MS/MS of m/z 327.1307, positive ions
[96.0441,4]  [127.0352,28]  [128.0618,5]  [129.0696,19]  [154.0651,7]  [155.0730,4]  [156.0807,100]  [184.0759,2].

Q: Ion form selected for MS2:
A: [M+H]+
Q: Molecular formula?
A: C19H16F2N2O
Q: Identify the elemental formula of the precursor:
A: C19H17F2N2O+
Q: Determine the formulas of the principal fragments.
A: 156.0807 C11H10N+, 154.0651 C11H8N+, 127.0352 C7H5F2+
Q: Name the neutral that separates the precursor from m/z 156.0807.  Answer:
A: C8H7F2NO
Q: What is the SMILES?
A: O=C(Cc1cccn1-c1ccccc1)NCc1cc(F)ccc1F
Q: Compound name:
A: N-[(2,5-DIFLUOROPHENYL)METHYL]-2-(1-PHENYL-1H-PYRROL-2-YL)ACETAMIDE
Q: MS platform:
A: Orbitrap ID-X
Q: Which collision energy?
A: NCE 60
